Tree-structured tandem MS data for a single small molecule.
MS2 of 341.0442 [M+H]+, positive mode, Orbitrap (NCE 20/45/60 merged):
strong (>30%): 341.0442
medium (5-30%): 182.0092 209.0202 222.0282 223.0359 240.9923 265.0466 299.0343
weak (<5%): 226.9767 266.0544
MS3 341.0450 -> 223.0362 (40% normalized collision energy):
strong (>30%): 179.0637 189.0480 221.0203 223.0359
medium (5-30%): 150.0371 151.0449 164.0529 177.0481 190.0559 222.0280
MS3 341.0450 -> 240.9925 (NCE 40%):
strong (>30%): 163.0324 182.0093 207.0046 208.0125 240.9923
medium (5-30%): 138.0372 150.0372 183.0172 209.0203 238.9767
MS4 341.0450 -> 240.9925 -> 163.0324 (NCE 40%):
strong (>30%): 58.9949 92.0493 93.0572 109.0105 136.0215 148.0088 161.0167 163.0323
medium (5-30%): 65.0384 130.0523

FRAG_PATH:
C14H17N2O2S3+ -(C4H6O2S)-> C10H11N2S2+
C14H17N2O2S3+ -(C5H8O2)-> C9H9N2S3+ -(CH2S2)-> C8H7N2S+
Formula: C14H16N2O2S3
Smiles: Cc1sc2nc(SCC(C)=O)nc(SCC(C)=O)c2c1C
